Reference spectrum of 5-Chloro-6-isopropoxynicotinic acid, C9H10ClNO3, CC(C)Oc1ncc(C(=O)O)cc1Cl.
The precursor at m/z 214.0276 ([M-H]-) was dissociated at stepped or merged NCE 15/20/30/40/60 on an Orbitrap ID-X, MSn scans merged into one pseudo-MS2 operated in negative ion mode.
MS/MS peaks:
DOMINANT (over 30%): 127.9906 [C5H3ClNO-]
INTERMEDIATE (5 to 30%): 41.9983 170.0375 [C8H9ClNO-] 214.0273 [C9H9ClNO3-]
